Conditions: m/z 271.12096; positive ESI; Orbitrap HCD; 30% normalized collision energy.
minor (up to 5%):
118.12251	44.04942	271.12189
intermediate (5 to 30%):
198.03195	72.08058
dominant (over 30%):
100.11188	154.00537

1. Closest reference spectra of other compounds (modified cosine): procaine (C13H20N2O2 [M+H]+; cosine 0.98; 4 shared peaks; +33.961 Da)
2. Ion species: [M+H]+
3. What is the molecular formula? C13H19ClN2O2
4. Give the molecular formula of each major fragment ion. 198.03195 C9H9ClNO2+, 154.00537 C7H5ClNO+, 100.11188 C6H14N+
5. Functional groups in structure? ester, tertiary amine, aniline nitrogen, benzene ring, aryl chloride
6. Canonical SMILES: CCN(CC)CCOC(=O)c1ccc(N)cc1Cl
7. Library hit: Chloroprocaine
